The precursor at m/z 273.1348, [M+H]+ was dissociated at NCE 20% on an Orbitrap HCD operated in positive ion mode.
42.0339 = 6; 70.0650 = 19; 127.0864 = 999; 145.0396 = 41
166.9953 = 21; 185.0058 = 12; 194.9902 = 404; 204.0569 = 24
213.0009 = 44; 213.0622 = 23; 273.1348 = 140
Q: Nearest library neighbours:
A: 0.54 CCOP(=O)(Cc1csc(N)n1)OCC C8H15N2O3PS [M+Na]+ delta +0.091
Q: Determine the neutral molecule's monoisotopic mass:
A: 272.1273
Q: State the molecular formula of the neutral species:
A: C14H16N4O2
Q: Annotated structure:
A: CC1CN(c2nc(-c3ccccc3)no2)CC(=O)N1C
